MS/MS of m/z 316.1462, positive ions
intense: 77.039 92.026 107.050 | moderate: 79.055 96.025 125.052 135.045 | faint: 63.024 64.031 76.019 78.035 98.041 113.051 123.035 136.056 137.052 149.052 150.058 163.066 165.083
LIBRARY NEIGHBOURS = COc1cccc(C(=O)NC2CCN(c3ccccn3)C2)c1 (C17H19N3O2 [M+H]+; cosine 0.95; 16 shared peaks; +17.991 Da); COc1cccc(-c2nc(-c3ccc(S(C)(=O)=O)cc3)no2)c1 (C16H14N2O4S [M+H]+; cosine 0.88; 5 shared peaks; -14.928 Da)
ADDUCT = [M+H]+
FORMULA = C17H18FN3O2
PRECURSOR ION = C17H19FN3O2+
FRAGMENTS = 135.045 C8H7O2+, 125.052 C6H6FN2+, 107.050 C7H7O+, 96.025 C5H3FN+, 77.039 C6H5+
DIAGNOSTIC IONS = 135.045 = methylenedioxybenzyl or methoxybenzoyl; 77.039 = phenyl
GROUPS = amide; methoxy; benzene ring; pyridine; pyrrolidine; aryl fluoride
SMILES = c1c(OC)cccc1C(=O)NC1CCN(c2ncccc2F)C1
INSTRUMENT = Bruker timsTOF Pro 2
COLLISION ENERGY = 60 eV
CCS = 174.4
